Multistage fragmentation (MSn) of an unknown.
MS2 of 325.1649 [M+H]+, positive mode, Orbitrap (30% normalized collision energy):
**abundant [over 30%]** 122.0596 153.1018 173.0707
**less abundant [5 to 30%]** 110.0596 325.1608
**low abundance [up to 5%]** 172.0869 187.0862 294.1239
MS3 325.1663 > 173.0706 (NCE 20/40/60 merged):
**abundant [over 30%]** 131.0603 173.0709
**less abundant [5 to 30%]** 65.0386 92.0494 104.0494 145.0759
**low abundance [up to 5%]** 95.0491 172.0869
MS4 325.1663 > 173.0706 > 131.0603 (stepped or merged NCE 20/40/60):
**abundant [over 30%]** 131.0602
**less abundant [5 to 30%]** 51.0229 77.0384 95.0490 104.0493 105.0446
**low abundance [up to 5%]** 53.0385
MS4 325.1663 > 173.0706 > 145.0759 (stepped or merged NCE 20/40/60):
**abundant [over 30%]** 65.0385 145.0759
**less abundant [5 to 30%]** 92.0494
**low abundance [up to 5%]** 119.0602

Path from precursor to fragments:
C18H21N4O2+ -(C8H12N2O)-> C10H9N2O+ -(C2H2O)-> C8H7N2+
C18H21N4O2+ -(C8H12N2O)-> C10H9N2O+ -(CO)-> C9H9N2+
- Molecular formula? C18H20N4O2
- State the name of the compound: 3-(1H-1,3-BENZODIAZOL-2-YL)-N-[(2-METHOXYPYRIDIN-3-YL)METHYL]-N-METHYLPROPANAMIDE
- Structure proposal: C(c1cccnc1OC)N(C)C(=O)CCc1nc2ccccc2[nH]1
